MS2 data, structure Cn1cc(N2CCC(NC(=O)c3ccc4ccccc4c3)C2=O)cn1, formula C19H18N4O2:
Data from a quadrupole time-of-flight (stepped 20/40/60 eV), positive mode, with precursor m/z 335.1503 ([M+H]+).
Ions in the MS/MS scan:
High (> 30 %): 127.0549 [C10H7+],155.0502 [C11H7O+]. Mid (5–30 %): 164.0826 [C8H10N3O+],335.1510 [C19H19N4O2+]. Low (≤ 5 %): 317.1407 [C19H17N4O+].
Ion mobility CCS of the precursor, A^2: 184.9
